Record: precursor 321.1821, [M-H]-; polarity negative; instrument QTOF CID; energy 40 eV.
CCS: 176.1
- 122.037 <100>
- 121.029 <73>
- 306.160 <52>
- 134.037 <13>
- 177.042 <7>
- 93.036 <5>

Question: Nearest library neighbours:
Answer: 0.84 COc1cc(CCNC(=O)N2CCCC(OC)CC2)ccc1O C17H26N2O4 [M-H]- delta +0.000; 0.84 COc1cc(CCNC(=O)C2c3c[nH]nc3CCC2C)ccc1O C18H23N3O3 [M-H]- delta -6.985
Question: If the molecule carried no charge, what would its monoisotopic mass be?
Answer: 322.1893
Question: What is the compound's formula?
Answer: C17H26N2O4
Question: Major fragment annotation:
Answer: 306.160 C16H22N2O4-, 177.042 C9H7NO3-, 134.037 C8H6O2-, 122.037 C7H6O2-, 121.029 C7H5O2-, 93.036 C6H5O-
Question: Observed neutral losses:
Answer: CH3 (a methyl radical) to 306.160
Question: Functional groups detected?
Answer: phenol, methoxy, urea, benzene ring
Question: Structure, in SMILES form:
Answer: COc1cc(CCNC(=O)N2CCC(C)OC(C)C2)ccc1O
